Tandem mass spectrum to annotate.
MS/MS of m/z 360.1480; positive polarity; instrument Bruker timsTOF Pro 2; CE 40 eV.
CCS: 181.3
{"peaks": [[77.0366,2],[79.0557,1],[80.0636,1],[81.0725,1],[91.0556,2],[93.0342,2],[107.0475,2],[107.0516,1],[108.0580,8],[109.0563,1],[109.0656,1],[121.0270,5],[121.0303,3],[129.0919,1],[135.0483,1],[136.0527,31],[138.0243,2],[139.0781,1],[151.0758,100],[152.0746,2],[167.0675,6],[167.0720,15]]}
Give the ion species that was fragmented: [M+H]+
State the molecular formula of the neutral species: C16H25NO6S
Proposed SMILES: CCCC(C)(NS(=O)(=O)c1cc(OC)c(OC)cc1C)C(=O)OC
